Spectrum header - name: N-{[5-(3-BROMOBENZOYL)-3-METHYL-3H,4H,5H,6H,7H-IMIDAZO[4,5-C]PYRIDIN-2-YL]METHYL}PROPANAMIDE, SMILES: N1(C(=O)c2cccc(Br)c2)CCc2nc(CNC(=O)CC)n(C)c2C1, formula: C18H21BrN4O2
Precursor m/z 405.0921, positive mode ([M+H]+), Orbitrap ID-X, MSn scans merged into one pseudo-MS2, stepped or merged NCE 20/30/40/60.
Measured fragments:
75.023=53[C6H3+] 76.031=122[C6H4+] 94.041=31 109.076=111[C6H9N2+] 121.076=39[C7H9N2+] 122.084=116[C7H10N2+] 148.087=33[C8H10N3+] 149.094=106[C8H11N3+] 150.102=52[C8H12N3+] 172.960=108 182.944=874[C7H4BrO+] 182.955=161 305.028=73 320.039=59[C14H15BrN3O+] 332.039=1000[C15H15BrN3O+] 405.092=594[C18H22BrN4O2+]
